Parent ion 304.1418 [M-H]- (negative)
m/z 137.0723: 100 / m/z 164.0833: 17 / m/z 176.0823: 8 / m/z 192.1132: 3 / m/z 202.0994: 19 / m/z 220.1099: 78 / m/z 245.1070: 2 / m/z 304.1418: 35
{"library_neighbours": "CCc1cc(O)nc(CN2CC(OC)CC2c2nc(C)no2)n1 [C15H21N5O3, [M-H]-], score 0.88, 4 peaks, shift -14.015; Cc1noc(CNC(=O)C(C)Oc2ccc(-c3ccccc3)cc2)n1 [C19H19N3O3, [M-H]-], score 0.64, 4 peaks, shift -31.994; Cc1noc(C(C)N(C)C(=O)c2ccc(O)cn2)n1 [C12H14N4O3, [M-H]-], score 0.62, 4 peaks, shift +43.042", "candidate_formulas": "C14H19N5O3 (+0.9 ppm), C13H24ClN3O3 (-5.1 ppm), C9H19F4N5O2 (+5.2 ppm); 18 CHNOPSFCl formulas within 10 ppm", "formula": "C14H19N5O3", "rdbe": "8", "smiles": "CCc1cc(O)nc(CN2CC(O)CC2c2nc(C)no2)n1", "instrument": "Bruker timsTOF Pro 2", "collision_energy": "20 eV", "ccs": "177.3"}
